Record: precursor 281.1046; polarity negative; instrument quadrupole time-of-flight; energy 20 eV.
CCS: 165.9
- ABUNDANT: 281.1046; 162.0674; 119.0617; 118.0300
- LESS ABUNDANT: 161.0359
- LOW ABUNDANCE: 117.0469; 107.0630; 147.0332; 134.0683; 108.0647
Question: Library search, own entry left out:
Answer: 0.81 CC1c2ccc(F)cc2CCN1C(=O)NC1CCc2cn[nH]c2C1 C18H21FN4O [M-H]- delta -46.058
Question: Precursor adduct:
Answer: [M-H]-
Question: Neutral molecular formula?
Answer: C15H14N4O2
Question: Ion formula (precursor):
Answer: C15H13N4O2-
Question: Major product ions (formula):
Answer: 162.0674 C8H8N3O-; 119.0617 C7H7N2-; 118.0300 C7H4NO-
Question: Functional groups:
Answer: amide, pyridine, pyrrolidine, furan, imidazole
Question: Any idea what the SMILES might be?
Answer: O=C(c1cc2ncccc2o1)N1CCCC1c1ncc[nH]1
